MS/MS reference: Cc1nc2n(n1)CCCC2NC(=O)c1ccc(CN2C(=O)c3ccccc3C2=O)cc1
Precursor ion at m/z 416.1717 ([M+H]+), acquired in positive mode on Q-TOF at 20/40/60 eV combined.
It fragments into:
ABUNDANT (>30%)	130.0296, 136.0879, 264.0660, 416.1729
LESS ABUNDANT (5-30%)	133.0295, 236.0711
LOW ABUNDANCE (<5%)	68.0499, 89.0393, 102.0346, 160.0402, 180.0816, 208.0758
